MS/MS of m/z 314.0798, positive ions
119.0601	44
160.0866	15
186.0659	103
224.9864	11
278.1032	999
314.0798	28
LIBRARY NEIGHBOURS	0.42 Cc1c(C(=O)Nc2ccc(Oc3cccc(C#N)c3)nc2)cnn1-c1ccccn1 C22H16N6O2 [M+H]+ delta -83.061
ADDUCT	[M+H]+
CANDIDATE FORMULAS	C15H12ClN5O (-1.6 ppm), C13H16NO6P (+3.2 ppm), C12H18ClF2NO2S (+3.3 ppm); 31 CHNOPSFCl formulas within 5 ppm
FORMULA	C15H12ClN5O
FRAGMENTS	278.1032 C15H12N5O+; 186.0659 C10H8N3O+
NEUTRAL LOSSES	ClH (hydrogen chloride) to 278.1032
GROUPS	amide; pyridine; pyrazole; aryl chloride
SMILES	c1cccc(-n2ncc(C(=O)Nc3cccnc3Cl)c2C)n1
NAME	N-(2-chloro-3-pyridinyl)-5-methyl-1-(2-pyridinyl)-1H-pyrazole-4-carboxamide
INSTRUMENT	Orbitrap ID-X
COLLISION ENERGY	30% (normalized)
